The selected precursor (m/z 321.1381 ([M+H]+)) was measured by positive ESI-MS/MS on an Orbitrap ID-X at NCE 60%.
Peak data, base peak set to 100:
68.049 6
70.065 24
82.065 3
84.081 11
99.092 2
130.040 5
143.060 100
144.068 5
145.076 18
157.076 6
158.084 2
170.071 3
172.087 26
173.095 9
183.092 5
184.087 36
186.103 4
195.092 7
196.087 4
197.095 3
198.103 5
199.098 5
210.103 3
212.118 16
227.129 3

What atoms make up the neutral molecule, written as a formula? C15H20N4O2S. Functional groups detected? aniline nitrogen; sulfonamide; benzene ring; pyrrolidine. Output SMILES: Cc1nc2ccccc2nc1N1CCC(N(C)S(C)(=O)=O)C1.
